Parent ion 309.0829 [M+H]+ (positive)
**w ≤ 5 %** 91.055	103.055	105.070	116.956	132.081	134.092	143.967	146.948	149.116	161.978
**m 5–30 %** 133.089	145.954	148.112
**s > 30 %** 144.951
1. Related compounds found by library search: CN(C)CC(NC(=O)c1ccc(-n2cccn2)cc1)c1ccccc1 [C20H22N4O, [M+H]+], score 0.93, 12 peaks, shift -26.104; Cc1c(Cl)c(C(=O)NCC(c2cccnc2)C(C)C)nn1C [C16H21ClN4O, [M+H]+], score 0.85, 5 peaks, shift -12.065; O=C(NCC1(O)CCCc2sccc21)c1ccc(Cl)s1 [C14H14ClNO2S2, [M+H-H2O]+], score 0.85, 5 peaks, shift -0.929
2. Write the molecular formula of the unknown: C15H17ClN2OS
3. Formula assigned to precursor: C15H18ClN2OS+
4. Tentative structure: CN(C)CC(NC(=O)c1sccc1Cl)c1ccccc1
5. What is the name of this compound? 3-chloro-N-[2-(dimethylamino)-1-phenylethyl]thiophene-2-carboxamide
6. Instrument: Bruker timsTOF Pro 2
7. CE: 40 eV
8. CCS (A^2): 170.8
